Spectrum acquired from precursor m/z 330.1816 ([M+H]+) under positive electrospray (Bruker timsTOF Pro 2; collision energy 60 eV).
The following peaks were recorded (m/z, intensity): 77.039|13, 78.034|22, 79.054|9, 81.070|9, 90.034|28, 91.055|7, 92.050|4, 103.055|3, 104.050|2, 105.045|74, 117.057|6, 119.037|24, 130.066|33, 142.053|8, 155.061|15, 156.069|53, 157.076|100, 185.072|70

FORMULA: C18H23N3O3
SMILES: C(=O)(NC1(CCO)CCOCC1)c1nc(C2CC2)n2ccccc12
